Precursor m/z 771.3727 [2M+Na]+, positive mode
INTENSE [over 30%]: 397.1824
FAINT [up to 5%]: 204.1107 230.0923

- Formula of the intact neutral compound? C17H25F3N4O2
- Deduce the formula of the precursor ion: C34H50F6N8NaO4+
- Name: 3-[(5,6-diethyl-3-oxo-2,3-dihydropyridazin-4-yl)methyl]-1-[4-(trifluoromethyl)cyclohexyl]urea
- Proposed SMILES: CCc1n[nH]c(=O)c(CNC(=O)NC2CCC(C(F)(F)F)CC2)c1CC
- Which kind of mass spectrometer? Bruker timsTOF Pro 2
- CE: stepped 20/40/60 eV
- CCS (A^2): 281.9
